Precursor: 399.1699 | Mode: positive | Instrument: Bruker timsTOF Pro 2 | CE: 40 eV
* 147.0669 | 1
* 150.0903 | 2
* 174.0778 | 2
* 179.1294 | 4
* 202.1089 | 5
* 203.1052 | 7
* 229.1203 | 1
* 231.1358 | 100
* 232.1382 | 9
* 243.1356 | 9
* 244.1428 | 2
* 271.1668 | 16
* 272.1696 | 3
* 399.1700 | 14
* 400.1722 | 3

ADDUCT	[M+H]+
NEUTRAL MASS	398.1622
FORMULA	C20H23ClN6O
FRAGMENTS	271.1668 C14H19N6+; 243.1356 C12H15N6+; 231.1358 C11H15N6+
NAME	5-(2-{5-[3-(2-chlorophenoxy)pyrrolidin-1-yl]-4-ethyl-4H-1,2,4-triazol-3-yl}ethyl)pyrimidine
SMILES	c1cccc(OC2CCN(c3nnc(CCc4cncnc4)n3CC)C2)c1Cl
